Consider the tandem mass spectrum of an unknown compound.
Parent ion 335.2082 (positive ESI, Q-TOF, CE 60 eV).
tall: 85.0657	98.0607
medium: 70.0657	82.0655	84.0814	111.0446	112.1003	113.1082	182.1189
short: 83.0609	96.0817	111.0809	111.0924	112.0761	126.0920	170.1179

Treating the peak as [M+H]+ leaves a neutral of 335.2082 - 1.0073 = 334.2009 Da.
Elemental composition C17H26N4O3 (+1.3 ppm, RDBE 7), picked from 20 formulas within 10 ppm.
Assign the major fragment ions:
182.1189 C10H16NO2+, loss of C7H11N3O
113.1082 C6H13N2+, loss of C11H14N2O3
112.1003 C6H12N2+, loss of C11H15N2O3
111.0446 C6H7O2+, loss of C11H20N4O
98.0607 C5H8NO+, loss of C12H19N3O2
85.0657 C5H9O+, loss of C12H18N4O2
84.0814 C5H10N+, loss of C12H17N3O3
82.0655 C5H8N+, loss of C12H19N3O3
70.0657 C4H8N+, loss of C13H19N3O3
Taken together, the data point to 1-[(5-cyclopropyl-1,2,4-oxadiazol-3-yl)methyl]-4-[(2S,3R)-3-methyloxolane-2-carbonyl]-1,4-diazepane (C17H26N4O3; CC1CCOC1C(=O)N1CCCN(Cc2noc(C3CC3)n2)CC1).
